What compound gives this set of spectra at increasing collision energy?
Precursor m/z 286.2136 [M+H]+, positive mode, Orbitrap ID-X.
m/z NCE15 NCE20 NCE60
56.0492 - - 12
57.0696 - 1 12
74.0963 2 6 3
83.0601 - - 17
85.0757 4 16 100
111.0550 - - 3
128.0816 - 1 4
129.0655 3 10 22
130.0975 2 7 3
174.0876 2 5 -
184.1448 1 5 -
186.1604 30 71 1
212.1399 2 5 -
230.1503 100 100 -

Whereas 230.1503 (C10H20N3O3+) is the most intense fragment under gentle conditions, 85.0757 (C4H9N2+) prevails under harsh ones.
1. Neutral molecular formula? C14H27N3O3
2. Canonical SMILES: CC(C)(C)NC(=O)C1CN(C(=O)OC(C)(C)C)CCN1
